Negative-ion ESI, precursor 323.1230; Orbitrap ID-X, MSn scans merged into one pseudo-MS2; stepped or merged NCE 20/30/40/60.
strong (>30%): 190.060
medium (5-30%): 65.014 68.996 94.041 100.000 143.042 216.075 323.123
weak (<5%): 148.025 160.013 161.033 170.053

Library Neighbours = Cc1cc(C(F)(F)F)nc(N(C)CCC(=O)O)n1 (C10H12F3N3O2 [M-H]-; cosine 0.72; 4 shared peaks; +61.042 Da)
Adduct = [M-H]-
Neutral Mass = 324.1310
Formula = C14H15F3N6
Fragments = 216.075 C9H9F3N3-; 190.060 C7H7F3N3-; 170.053 C7H6F2N3-; 161.033 C6H4F3N2-; 148.025 C5H3F3N2-; 143.042 C6H5F2N2-; 94.041 C4H4N3-; 68.996 CF3-
Smiles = Cc1nc(N(C)C2CN(c3cnccn3)C2)cc(C(F)(F)F)n1
Name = N,2-dimethyl-N-[1-(pyrazin-2-yl)azetidin-3-yl]-6-(trifluoromethyl)pyrimidin-4-amine
